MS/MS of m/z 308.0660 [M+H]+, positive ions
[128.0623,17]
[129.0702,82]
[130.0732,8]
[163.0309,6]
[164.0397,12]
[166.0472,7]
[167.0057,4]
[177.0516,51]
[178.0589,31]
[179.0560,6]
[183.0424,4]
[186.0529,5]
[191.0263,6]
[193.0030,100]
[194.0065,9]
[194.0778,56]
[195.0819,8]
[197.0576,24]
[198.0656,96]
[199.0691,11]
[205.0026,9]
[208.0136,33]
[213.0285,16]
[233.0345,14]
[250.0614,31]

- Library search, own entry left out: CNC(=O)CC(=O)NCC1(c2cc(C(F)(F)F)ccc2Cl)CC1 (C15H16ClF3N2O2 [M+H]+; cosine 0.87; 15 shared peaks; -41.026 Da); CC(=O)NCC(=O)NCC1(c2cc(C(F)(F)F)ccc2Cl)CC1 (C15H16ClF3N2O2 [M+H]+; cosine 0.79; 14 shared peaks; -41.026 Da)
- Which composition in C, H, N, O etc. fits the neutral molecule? C13H13ClF3NO2
- Can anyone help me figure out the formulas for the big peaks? 250.0614 C11H12ClF3N+, 194.0778 C11H10F2N+, 193.0030 C8H5ClF3+, 178.0589 C11H8F2+, 129.0702 C10H9+
- Assigned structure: O=C(CO)NCC1(c2cc(C(F)(F)F)ccc2Cl)CC1
- Instrument: Bruker timsTOF Pro 2
- Which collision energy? 40 eV
- CCS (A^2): 165.9
